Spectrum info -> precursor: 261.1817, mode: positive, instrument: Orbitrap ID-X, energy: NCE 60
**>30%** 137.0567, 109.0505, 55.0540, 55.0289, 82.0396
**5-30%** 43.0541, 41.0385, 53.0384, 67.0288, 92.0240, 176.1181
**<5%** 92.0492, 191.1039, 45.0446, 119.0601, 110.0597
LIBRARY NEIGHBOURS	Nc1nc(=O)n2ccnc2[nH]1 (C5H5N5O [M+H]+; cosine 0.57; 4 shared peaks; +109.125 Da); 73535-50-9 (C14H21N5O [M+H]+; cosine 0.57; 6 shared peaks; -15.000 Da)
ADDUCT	[M+H]+
FORMULA	C13H20N6
FRAGMENTS	137.0567 C4H5N6+, 55.0540 C4H7+, 43.0541 C3H7+
SMILES	CCC(CC)Nc1ncnc2c1nnn2CC1CC1
